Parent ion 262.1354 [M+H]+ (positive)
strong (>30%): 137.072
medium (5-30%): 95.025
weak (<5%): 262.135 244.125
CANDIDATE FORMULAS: C14H16FN3O (+1.5 ppm), C13H21ClFNO (-5.5 ppm), C8H18F3N3O3 (-7.3 ppm); 12 CHNOPSFCl formulas within 10 ppm
FORMULA: C14H16FN3O
SMILES: Cc1ccc(NC(=O)c2ccn(C(C)C)n2)c(F)c1
INSTRUMENT: Bruker timsTOF Pro 2
COLLISION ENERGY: 20 eV
CCS: 160.5
